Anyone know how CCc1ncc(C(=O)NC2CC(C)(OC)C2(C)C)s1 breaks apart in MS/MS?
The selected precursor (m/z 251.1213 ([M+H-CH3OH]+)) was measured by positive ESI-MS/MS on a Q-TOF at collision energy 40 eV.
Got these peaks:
95.0861 (I=247)
112.0221 (I=834)
140.0166 (I=1000)
